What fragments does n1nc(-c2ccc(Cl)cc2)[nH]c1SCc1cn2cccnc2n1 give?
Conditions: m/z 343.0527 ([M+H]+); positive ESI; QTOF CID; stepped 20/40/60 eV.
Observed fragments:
78.035, 2; 79.030, 8; 105.045, 3; 106.041, 33; 120.056, 10 = C6H6N3+; 132.056, 100 = C7H6N3+; 164.028, 54 = C7H6N3S+; 180.033, 3 = C8H7ClN3+; 343.054, 77 = C15H12ClN6S+
